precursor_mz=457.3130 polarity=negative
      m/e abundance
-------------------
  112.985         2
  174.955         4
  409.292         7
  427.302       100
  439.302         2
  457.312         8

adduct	[M-H]-
neutral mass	458.3217
formula	C21H42N6O5
rdbe	4
name	LSKL, Inhibitor of Thrombospondin (TSP-1)
smiles	CC(C)CC(N)C(=O)NC(CO)C(=O)NC(CCCCN)C(=O)NC(CC(C)C)C(N)=O
instrument	Orbitrap ID-X
collision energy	NCE 20
